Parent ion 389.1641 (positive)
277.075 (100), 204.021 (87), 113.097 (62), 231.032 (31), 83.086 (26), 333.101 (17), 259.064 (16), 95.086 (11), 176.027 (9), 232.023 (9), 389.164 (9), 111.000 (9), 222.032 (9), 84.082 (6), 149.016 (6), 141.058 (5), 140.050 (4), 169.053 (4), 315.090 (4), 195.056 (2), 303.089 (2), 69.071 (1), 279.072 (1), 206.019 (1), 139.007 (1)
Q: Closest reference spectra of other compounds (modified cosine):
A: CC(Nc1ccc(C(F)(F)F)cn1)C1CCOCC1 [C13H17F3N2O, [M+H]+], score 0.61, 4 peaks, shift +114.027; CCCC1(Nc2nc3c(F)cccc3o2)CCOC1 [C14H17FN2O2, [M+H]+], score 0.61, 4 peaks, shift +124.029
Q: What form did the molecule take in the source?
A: [M+H]+
Q: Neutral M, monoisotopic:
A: 388.1554
Q: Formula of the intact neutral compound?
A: C21H25ClN2O3
Q: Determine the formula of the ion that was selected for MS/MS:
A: C21H26ClN2O3+
Q: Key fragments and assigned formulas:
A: 277.075 C14H14ClN2O2+; 231.032 C12H8ClN2O+; 204.021 C11H7ClNO+; 113.097 C7H13O+; 83.086 C6H11+
Q: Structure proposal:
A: CCN(C(=O)c1cccc(Oc2ccc(Cl)cc2)n1)C1CCOC(C)(C)C1
Q: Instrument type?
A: Bruker timsTOF Pro 2
Q: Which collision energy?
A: stepped 20/40/60 eV
